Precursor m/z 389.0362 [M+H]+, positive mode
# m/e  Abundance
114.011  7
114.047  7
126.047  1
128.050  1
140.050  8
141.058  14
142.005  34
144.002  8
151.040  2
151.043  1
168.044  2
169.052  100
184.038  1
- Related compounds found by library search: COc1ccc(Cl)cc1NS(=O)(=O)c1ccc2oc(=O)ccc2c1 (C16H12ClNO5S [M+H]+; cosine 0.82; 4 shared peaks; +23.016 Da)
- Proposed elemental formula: C18H13ClN2O4S
- Major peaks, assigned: 142.005 C6H5ClNO+, 140.050 C10H6N+, 114.011 C5H5ClN+
- Top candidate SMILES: COc1ccc(NS(=O)(=O)c2ccc3c4c(cccc24)C(=O)N3)cc1Cl
- Name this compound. N-(3-chloro-4-methoxyphenyl)-3-oxo-2-azatricyclo[6.3.1.0,4,12]dodeca-1(11),4(12),5,7,9-pentaene-9-sulfonamide
- Instrument: Bruker timsTOF Pro 2
- Energy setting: 60 eV
- Collision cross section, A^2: 185.0
